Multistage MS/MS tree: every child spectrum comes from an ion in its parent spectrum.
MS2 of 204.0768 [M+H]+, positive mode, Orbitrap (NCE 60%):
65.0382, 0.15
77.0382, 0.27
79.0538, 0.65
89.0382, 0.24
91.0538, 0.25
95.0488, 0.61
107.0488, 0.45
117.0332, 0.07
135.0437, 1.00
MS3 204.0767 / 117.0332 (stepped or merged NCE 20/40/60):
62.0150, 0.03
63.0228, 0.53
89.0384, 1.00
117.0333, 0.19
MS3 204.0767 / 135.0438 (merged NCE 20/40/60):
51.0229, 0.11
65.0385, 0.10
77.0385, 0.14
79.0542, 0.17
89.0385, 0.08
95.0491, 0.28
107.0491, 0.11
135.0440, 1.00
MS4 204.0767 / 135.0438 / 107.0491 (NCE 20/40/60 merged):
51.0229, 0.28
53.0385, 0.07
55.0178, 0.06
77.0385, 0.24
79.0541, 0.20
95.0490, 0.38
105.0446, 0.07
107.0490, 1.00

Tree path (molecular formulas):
C10H10N3O2+, minus C2H5N3O gives C8H5O+
C10H10N3O2+, minus C2H3N3 gives C8H7O2+, minus CO gives C7H7O+
Question: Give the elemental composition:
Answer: C10H9N3O2
Question: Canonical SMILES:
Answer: O=C(O)c1cccc(Cn2cncn2)c1
